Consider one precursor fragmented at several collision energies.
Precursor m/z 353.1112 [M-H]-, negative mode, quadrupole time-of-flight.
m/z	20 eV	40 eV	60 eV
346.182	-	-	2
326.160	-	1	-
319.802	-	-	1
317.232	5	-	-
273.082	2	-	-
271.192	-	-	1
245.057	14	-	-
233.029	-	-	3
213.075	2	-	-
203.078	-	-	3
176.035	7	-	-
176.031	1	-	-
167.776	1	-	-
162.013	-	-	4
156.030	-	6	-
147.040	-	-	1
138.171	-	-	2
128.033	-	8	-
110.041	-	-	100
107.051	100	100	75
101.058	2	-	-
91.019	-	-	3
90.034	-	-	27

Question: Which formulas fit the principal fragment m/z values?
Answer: 107.051 C7H7O-; 90.034 C6H4N-
Question: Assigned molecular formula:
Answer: C17H17F3N2O3
Question: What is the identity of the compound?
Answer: N-[2-(3-methylphenoxy)ethyl]-2-[2-oxo-5-(trifluoromethyl)-1,2-dihydropyridin-1-yl]acetamide
Question: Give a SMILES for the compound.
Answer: Cc1cccc(OCCNC(=O)Cn2cc(C(F)(F)F)ccc2=O)c1
